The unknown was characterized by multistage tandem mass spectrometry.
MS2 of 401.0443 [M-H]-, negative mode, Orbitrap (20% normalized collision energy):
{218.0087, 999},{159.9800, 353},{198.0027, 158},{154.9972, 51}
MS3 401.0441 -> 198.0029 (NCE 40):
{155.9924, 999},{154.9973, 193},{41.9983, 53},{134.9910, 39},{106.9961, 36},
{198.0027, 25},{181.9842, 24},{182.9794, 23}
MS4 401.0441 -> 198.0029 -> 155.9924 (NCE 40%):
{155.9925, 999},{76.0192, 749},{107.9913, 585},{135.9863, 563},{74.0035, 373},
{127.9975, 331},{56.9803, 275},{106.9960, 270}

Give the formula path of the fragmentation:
C16H15F2N2O4S2- -(C8H10FNO2S)-> C8H5FNO2S- -(C2H2O)-> C6H3FNOS-
- Formula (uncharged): C16H16F2N2O4S2
- Putative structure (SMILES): NC(=O)COc1c(F)cc(SCCNS(=O)(=O)c2ccccc2)cc1F
- Best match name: PEPA
